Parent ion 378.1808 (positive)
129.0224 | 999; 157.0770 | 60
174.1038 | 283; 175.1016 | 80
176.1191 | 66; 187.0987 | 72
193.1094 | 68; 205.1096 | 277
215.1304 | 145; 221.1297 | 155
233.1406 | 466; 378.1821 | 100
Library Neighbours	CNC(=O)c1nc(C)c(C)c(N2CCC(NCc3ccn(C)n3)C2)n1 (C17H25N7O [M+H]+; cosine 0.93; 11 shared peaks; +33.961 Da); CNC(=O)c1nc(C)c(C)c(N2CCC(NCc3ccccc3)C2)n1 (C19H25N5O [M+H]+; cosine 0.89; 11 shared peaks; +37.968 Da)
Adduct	[M+H]+
Neutral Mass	377.1731
Formula	C17H24ClN7O
Fragments	187.0987 C10H11N4+, 129.0224 C5H6ClN2+
Rdbe	9
Smiles	CNC(=O)c1nc(C)c(C)c(N2CCC(NCc3nn(C)cc3Cl)C2)n1
Instrument	Bruker timsTOF Pro 2
Collision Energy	40 eV
Ccs	191.3
